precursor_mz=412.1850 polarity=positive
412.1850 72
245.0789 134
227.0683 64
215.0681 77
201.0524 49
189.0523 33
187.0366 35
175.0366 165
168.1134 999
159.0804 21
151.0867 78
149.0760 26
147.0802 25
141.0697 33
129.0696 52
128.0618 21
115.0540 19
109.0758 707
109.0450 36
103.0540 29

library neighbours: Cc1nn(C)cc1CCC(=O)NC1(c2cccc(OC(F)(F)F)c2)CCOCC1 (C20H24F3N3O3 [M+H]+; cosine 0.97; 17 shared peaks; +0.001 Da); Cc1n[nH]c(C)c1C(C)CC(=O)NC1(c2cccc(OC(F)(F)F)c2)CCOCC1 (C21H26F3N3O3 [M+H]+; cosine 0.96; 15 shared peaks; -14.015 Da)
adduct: [M+H]+
formula: C20H24F3N3O3
fragments: 245.0789 C12H12F3O2+, 227.0683 C12H10F3O+, 215.0681 C11H10F3O+, 175.0366 C8H6F3O+, 168.1134 C8H14N3O+, 151.0867 C8H11N2O+, 129.0696 C10H9+, 109.0758 C6H9N2+
smiles: Cc1c(CCC(=O)NC2(c3cccc(OC(F)(F)F)c3)CCOCC2)cnn1C
name: 3-(1,5-dimethyl-1H-pyrazol-4-yl)-N-{4-[3-(trifluoromethoxy)phenyl]oxan-4-yl}propanamide
instrument: Orbitrap ID-X
collision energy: stepped or merged NCE 20/30/60
